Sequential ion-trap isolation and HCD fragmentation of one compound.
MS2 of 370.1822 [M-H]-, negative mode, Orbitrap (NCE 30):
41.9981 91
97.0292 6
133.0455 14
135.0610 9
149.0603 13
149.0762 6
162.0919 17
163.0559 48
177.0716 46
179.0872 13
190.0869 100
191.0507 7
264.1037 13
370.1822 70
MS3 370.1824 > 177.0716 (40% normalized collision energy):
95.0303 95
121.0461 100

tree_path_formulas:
C22H25FNO3- -(C11H15NO2)-> C11H10FO-
- Chemical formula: C22H26FNO3
- SMILES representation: Cc1cc(C)cc(C(O)CNC(=O)C2(c3ccc(F)cc3)CCOCC2)c1
